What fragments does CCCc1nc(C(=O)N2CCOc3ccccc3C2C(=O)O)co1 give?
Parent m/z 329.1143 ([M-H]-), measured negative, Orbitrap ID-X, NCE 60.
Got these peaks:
41.0028 (7) [C2HO-]
41.9981 (15) [CNO-]
108.0324 (15) [C5H4N2O-]
109.0402 (10) [C5H5N2O-]
110.0606 (100) [C6H8NO-]
117.0341 (5) [C8H5O-]
133.0402 (5) [C7H5N2O-]
137.0714 (74) [C7H9N2O-]
144.0449 (17) [C9H6NO-]
146.0605 (8) [C9H8NO-]
150.0429 (19) [C7H6N2O2-]
179.0819 (6) [C9H11N2O2-]
